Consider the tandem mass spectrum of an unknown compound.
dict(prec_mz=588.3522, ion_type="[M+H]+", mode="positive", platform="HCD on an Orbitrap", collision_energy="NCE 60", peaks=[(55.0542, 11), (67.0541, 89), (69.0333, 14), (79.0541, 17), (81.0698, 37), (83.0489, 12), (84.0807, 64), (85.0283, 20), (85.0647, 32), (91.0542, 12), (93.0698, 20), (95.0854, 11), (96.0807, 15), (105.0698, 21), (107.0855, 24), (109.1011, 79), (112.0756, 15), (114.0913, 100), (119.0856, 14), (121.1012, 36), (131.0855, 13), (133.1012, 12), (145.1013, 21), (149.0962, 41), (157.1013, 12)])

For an [M+H]+ ion, the uncharged species has mass 588.3522 - 1.0073 = 587.3449 Da.
Even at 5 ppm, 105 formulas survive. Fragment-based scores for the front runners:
C28H50ClN5O6 -0.1 ppm, 100%
C27H50N5O7P +0.2 ppm, 100%
C33H49NO8 -1.5 ppm, 100%
Fragment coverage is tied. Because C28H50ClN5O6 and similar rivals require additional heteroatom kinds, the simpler C33H49NO8 is chosen (-1.5 ppm; RDBE 10).
Key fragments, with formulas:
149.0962 C10H13O+, loss of C23H37NO7
121.1012 C9H13+, loss of C24H37NO8
114.0913 C6H12NO+, loss of C27H38O7
109.1011 C8H13+, loss of C25H37NO8
84.0807 C5H10N+, loss of C28H40O8; tetrahydropyridinium (piperidine type)
81.0698 C6H9+, loss of C27H41NO8
67.0541 C5H7+, loss of C28H43NO8
Substructure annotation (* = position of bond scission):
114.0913 *OC1CC(C)CNC1*
Structure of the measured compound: Pseudojervine, C33H49NO8, C1C2=CCC3C4CCC5(OC6CC(C)CNC6C5C)C(C)=C4C(=O)C3C2(C)CCC1OC1OC(CO)C(O)C(O)C1O.
Mirror-image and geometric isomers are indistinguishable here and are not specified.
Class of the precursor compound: Lipids and lipid-like molecules / Steroids and steroid derivatives
